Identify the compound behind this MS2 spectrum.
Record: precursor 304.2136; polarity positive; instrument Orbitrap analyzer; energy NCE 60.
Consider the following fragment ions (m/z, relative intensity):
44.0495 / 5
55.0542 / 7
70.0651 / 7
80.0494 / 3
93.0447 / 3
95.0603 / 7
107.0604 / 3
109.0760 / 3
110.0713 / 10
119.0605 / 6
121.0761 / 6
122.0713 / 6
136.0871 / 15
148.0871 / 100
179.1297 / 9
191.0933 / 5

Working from [M+H]+: M = 304.2136 - 1.0073 = 303.2063 Da.
Tolerance 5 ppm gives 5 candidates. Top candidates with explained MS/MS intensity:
C16H25N5O +1.4 ppm, 100%
C13H26FN5O2 -2.4 ppm, 22%
C14H30N3O2P -4.1 ppm, 22%
C16H25N5O is favoured by the fragmentation data (+1.4 ppm; RDBE 7).
Peak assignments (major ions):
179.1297 C9H15N4+, loss of C7H11NO
148.0871 C8H10N3+, loss of C8H16N2O
136.0871 C7H10N3+, loss of C9H16N2O
122.0713 C6H8N3+, loss of C10H18N2O
121.0761 C7H9N2+, loss of C9H17N3O
110.0713 C5H8N3+, loss of C11H18N2O
95.0603 C5H7N2+, loss of C11H19N3O
70.0651 C4H8N+, loss of C12H18N4O
55.0542 C4H7+, loss of C12H19N5O
The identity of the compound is Cc1ccc(N2CC(N(C)C(=O)NC3CCCCC3)C2)nn1, formula C16H25N5O.
